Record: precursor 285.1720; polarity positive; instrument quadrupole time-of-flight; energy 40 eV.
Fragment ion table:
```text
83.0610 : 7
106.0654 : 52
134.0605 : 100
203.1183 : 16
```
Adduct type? [M+H]+
Monoisotopic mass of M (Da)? 284.1637
Proposed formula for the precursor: C16H21N4O+
Peak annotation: 203.1183 C12H15N2O+, 134.0605 C8H8NO+, 106.0654 C7H8N+
What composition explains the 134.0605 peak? C8H8NO+
Determine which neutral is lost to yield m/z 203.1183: C4H6N2
Which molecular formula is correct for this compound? C16H20N4O
Translate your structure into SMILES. Cn1ccnc1C1CCCN1Cc1ccc(C(N)=O)cc1
